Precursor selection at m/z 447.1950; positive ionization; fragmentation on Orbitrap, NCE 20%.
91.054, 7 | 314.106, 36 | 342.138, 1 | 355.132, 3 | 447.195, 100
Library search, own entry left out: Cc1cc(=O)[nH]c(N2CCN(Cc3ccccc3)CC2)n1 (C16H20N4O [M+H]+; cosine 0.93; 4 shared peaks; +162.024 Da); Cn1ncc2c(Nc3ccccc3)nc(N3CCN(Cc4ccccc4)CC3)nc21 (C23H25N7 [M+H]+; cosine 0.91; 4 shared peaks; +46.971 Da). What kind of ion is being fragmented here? [M+H]+. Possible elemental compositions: C26H27ClN4O (+0.9 ppm), C24H26N6OS (-2.6 ppm), C12H32ClN10O2PS (+4.6 ppm), C22H33F2O3PS (+4.7 ppm); 93 CHNOPSFCl formulas within 5 ppm. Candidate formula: C26H27ClN4O. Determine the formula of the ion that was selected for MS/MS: C26H28ClN4O+. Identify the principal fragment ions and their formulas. 355.132 C19H20ClN4O+, 314.106 C17H17ClN3O+, 91.054 C7H7+. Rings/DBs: 15. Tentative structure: c1ccccc1CN1CCN(c2nc(C)c3c(n2)CC(c2ccc(Cl)cc2)CC3=O)CC1. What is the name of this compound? 2-(4-benzylpiperazin-1-yl)-7-(4-chlorophenyl)-4-methyl-7,8-dihydroquinazolin-5(6H)-one.
